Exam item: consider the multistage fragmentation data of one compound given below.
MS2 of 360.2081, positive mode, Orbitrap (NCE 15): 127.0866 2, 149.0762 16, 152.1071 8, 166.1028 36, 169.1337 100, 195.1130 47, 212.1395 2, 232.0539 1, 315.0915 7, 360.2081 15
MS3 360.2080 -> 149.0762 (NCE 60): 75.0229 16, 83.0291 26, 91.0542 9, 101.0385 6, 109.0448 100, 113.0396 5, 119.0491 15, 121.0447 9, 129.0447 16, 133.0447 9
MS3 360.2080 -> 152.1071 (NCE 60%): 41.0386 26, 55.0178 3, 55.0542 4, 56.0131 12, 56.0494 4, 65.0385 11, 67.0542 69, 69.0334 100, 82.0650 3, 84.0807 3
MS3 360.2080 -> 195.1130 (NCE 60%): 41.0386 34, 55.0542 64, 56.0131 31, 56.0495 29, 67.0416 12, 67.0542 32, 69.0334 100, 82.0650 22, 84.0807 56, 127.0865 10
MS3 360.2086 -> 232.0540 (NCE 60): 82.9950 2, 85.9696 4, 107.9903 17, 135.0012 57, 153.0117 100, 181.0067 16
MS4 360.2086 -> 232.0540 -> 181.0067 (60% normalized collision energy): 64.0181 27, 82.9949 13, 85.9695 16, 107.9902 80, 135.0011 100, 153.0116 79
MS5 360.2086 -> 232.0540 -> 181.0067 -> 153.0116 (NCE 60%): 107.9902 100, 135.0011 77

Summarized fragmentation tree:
C20H27FN3O2+ -(C10H17N3O2)-> C10H10F+
C20H27FN3O2+ -(C11H13FN2O)-> C9H14NO+
C20H27FN3O2+ -(C10H12FN)-> C10H15N2O2+
Adduct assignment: [M+H]+
Determine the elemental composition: C20H26FN3O2
Output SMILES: C(=O)(C1CC1)N1CCC(NC(=O)NCC2(c3ccc(F)cc3)CC2)CC1
